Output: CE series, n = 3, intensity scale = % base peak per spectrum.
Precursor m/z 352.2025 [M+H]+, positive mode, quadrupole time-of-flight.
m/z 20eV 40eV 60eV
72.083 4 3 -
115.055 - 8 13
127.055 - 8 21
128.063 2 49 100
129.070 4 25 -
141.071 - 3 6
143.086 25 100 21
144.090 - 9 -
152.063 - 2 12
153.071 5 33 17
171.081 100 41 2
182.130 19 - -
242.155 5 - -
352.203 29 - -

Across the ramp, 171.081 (C12H11O+) is the base peak at the low end and 128.063 (C10H8+) at the high end.
FRAGMENTS: 182.130 C9H16N3O+, 171.081 C12H11O+, 153.071 C12H9+, 152.063 C12H8+, 143.086 C11H11+, 129.070 C10H9+, 128.063 C10H8+, 127.055 C10H7+
FORMULA: C21H25N3O2
SMILES: c1ccc2c(c1)CCC21CC1C(=O)NC(c1nc(C2CC2)no1)C(C)C
